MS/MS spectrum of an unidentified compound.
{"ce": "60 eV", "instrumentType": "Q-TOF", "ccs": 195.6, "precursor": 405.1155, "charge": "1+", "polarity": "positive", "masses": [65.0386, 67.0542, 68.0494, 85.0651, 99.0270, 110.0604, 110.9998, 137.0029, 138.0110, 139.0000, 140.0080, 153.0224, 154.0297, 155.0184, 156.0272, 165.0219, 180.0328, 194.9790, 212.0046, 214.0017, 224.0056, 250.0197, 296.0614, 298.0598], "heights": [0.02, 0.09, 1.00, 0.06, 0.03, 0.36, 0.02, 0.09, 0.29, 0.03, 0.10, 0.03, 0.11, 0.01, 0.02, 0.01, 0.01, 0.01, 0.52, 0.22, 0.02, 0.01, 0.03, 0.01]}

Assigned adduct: [M+H]+. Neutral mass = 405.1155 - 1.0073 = 404.1082 Da.
10 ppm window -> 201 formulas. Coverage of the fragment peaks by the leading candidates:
C15H22FN4O4PS -0.3 ppm, 100%
C14H18F2N6O4S +1.0 ppm, 100%
C19H21ClN4O2S +2.1 ppm, 99%
Equally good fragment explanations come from C19H21ClN4O2S and C14H18F2N6O4S. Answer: C19H21ClN4O2S, with +2.1 ppm error and RDBE 11.
Breaking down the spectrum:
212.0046 C8H7ClN3S+, loss of C11H15NO2
110.0604 C6H8NO+, loss of C13H14ClN3OS
85.0651 C5H9O+, loss of C14H13ClN4OS
68.0494 C4H6N+, loss of C15H16ClN3O2S
67.0542 C5H7+, loss of C14H15ClN4O2S
Structural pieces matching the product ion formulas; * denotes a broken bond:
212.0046 *Sc1nnc(-c2ccc(Cl)cc2)n1*
110.0604 *Cc1c(C)noc1C
85.0651 *CC1CCCO1
Final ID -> c1(SCc2c(C)noc2C)nnc(-c2ccc(Cl)cc2)n1CC1CCCO1 | C19H21ClN4O2S
